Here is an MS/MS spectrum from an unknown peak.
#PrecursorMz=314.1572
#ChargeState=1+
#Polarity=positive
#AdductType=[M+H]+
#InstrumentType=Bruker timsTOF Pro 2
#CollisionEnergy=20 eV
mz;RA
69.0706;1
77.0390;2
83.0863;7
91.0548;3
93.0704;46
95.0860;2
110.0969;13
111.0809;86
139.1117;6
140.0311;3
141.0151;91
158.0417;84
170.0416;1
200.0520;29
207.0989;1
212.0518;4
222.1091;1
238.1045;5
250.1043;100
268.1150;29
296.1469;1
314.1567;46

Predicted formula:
C16H21F2NO3
Molecular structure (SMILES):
CCOC1CC(CO)(NC(=O)c2cc(F)ccc2F)C1(C)C
